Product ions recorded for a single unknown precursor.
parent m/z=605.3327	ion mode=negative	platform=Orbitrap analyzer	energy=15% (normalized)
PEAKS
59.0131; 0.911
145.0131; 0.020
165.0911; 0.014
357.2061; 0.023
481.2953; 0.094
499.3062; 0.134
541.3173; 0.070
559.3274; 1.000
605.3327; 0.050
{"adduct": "[M+HCOO]-", "formula": "C32H48O8", "np_class": "Terpenoids / Triterpenoids", "name": "Dihydrocucurbitacin b", "smiles": "CC(=O)OC(C)(C)CCC(=O)C(C)(O)C1C(O)CC2(C)C3CC=C4C(CC(O)C(=O)C4(C)C)C3(C)C(=O)CC12C"}
